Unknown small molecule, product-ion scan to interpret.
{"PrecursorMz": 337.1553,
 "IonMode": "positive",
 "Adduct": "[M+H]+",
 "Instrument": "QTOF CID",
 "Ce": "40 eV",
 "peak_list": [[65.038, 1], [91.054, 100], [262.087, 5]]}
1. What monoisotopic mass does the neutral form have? 336.1474
2. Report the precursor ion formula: C20H21N2O3+
3. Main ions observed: 262.087 C17H12NO2+, 91.054 C7H7+
4. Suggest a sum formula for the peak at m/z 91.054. C7H7+
5. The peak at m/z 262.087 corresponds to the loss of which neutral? C3H9NO
6. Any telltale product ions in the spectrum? 91.054 = benzyl/tropylium
7. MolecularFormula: C20H20N2O3
8. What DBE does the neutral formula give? 12
9. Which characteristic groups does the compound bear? amide, alcohol, benzene ring, pyridine
10. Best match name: 1-benzyl-N-(2-hydroxypropyl)-4-oxo-1,4-dihydroquinoline-3-carboxamide
11. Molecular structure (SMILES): c1cccc2c1c(=O)c(C(=O)NCC(C)O)cn2Cc1ccccc1
